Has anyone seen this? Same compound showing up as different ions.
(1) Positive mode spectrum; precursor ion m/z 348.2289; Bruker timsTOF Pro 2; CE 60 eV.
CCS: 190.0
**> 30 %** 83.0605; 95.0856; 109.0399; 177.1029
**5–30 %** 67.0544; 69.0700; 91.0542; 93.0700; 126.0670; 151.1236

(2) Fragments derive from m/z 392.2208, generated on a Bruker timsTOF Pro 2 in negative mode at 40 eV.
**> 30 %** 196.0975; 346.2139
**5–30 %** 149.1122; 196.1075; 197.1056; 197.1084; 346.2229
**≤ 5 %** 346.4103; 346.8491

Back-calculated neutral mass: 347.2216 from 348.2289 as [M+H]+; 347.2226 from 392.2208 as [M+HCOO]-.
From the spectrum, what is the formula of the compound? C19H29N3O3
Identify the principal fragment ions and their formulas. from the [M+H]+ precursor, 177.1029 C10H13N2O+; 109.0399 C5H5N2O+; 95.0856 C7H11+; 83.0605 C4H7N2+; 67.0544 C5H7+
Identify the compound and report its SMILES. C(C(=O)O)C1CCC(CNC(=O)c2cc(C3CCCC3)nn2C)CC1
